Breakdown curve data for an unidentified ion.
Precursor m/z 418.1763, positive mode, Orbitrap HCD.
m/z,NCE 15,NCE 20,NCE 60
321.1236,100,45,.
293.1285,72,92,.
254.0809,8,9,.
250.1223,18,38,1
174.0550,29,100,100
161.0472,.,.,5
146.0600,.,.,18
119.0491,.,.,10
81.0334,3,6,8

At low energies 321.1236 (C19H17N2O3+) dominates the spectrum; 174.0550 (C10H8NO2+) does so at high energies.
Adduct: [M+H]+
Fragments: 321.1236 C19H17N2O3+; 293.1285 C18H17N2O2+; 174.0550 C10H8NO2+; 146.0600 C9H8NO+
Formula: C24H23N3O4
Smiles: COc1ccc2cc(C(=O)NC(Cc3ccccc3)C(=O)NCc3ccco3)[nH]c2c1
